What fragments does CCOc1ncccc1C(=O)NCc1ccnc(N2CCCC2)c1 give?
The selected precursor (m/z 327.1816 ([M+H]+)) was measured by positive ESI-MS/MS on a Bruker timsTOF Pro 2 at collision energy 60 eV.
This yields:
80.050 (195), 94.030 (480), 107.061 (310), 122.025 (999), 133.077 (340), 134.075 (311), 136.088 (185), 148.088 (229), 149.108 (583), 161.108 (293), 162.067 (147), 162.115 (200), 174.103 (173), 176.119 (915), 177.127 (436), 178.135 (647)
